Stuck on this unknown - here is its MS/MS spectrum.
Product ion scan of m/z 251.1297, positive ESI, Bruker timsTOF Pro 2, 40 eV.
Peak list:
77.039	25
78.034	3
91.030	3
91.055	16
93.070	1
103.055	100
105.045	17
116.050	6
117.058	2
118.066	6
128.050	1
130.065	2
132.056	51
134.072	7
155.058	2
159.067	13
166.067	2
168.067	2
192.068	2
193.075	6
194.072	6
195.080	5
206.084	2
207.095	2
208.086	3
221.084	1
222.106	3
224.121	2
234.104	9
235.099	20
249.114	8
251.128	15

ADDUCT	[M+H-CH3OH]+
FORMULA	C16H18N4O
SMILES	COCc1ccccc1CNc1nnc(C)c(C)c1C#N
